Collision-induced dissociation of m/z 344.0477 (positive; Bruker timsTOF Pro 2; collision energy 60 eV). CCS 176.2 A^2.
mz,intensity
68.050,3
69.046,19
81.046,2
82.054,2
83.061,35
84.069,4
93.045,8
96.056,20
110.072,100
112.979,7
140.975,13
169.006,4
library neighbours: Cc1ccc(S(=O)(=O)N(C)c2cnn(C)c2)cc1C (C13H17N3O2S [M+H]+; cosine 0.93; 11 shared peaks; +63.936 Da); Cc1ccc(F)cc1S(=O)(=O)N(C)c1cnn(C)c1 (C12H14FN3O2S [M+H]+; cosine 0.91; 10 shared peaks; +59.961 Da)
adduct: [M+H]+
formula: C13H14ClN3O4S
smiles: CN(c1cnn(C)c1)S(=O)(=O)c1cc2c(cc1Cl)OCCO2
